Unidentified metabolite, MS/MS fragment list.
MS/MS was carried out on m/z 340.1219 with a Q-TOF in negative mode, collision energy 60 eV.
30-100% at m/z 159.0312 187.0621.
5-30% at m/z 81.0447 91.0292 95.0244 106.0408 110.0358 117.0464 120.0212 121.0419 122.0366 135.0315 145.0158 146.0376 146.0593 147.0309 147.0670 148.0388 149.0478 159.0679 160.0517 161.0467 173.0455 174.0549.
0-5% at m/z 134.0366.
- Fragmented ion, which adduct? [M-H]-
- Empirical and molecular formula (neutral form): C17H16FN5O2
- Can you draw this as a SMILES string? Cc1noc2ncnc(NC3CCN(Cc4ccc(F)cc4)C3=O)c12
- Compound: 1-[(4-fluorophenyl)methyl]-3-({3-methyl-[1,2]oxazolo[5,4-d]pyrimidin-4-yl}amino)pyrrolidin-2-one
